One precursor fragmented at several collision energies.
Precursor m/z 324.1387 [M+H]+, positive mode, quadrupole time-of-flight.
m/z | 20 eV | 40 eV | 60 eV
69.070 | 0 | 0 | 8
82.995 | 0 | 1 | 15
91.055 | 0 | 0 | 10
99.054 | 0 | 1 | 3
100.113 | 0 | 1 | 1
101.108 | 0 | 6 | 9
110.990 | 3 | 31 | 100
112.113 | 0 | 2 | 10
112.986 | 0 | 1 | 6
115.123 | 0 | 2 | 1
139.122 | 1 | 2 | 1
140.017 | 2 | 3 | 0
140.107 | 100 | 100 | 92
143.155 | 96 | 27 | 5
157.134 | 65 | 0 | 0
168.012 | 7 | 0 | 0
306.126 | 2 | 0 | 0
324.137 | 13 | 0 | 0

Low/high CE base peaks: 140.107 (C8H14NO+) / 110.990 (C5H3OS+).
1. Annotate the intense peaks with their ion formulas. 157.134 C8H17N2O+, 143.155 C8H19N2+, 140.107 C8H14NO+, 110.990 C5H3OS+, 82.995 C4H3S+
2. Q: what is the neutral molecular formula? C15H21N3O3S
3. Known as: N-[2-(2-oxoazepan-1-yl)ethyl]-2-[(thiophen-3-yl)formamido]acetamide
4. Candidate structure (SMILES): O=C(CNC(=O)c1ccsc1)NCCN1CCCCCC1=O
